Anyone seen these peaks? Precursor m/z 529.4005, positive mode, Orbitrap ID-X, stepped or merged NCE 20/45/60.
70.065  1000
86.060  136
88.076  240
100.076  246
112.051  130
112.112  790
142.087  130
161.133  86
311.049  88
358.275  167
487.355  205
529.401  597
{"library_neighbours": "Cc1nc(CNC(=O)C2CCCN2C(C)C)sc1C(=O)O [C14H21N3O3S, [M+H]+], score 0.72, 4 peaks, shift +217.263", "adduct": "[M]+", "formula": "C32H53N2O4+", "diagnostic_ions": "100.076 = methylene-morpholinium; 70.065 = pyrrolinium (proline/pyrrolidine immonium)", "class": "Lipids and lipid-like molecules > Steroids and steroid derivatives > Steroid esters", "groups": "ester, alcohol, tertiary amine, quaternary ammonium, morpholine, pyrrolidine, steroid-type tetracycle", "smiles": "C=CC[N+]1(C2CC3C4CCC5CC(O)C(N6CCOCC6)CC5(C)C4CCC3(C)C2OC(C)=O)CCCC1", "name": "Rocuronium"}
